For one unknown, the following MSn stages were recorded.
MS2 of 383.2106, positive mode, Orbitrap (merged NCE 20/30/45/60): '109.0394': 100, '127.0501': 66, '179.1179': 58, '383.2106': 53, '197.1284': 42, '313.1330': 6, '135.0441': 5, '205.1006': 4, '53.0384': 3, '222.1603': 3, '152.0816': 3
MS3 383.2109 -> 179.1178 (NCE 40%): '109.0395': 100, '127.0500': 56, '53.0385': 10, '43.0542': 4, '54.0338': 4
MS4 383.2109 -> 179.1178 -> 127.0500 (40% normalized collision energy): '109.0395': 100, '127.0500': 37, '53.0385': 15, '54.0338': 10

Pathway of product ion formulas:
C18H31N4O3S+ -(C8H16N2O2S)-> C10H15N2O+
{"adduct": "[M+H]+", "formula": "C18H30N4O3S", "smiles": "CCC(CC)n1nc(C(=O)N2CCN(C3CCS(=O)(=O)C3)CC2)cc1C"}
